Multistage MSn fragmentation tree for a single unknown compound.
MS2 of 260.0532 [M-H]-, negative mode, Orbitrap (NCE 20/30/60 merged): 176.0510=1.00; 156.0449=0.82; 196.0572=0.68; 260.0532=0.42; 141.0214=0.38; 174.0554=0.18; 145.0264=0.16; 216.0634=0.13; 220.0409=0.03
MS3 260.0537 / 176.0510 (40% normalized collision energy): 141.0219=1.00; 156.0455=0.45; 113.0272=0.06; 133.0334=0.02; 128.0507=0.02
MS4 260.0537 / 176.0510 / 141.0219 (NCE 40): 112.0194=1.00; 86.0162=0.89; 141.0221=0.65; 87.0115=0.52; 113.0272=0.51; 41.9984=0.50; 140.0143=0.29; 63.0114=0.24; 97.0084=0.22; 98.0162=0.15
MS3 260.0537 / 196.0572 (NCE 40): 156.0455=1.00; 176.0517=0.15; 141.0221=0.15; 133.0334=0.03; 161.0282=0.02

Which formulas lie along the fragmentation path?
C11H9F3NO3-, minus CH2F2O2 gives C10H7FNO-, minus CH4F gives C9H3NO-
C11H9F3NO3-, minus CHFO2 gives C10H8F2NO-
Formula: C11H10F3NO3
Smiles: CN(CC(=O)O)C(=O)c1cccc(C(F)(F)F)c1
